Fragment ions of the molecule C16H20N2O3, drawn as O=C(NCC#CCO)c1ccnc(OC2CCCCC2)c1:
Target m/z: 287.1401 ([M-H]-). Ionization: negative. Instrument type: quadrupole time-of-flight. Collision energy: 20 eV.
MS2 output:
147.033|27 = C8H5NO2-
174.043|17 = C9H6N2O2-
175.051|33 = C9H7N2O2-
202.125|5
230.118|13
257.130|100 = C15H17N2O2-
269.129|45 = C16H17N2O2-
287.140|16 = C16H19N2O3-
CCS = 185.3
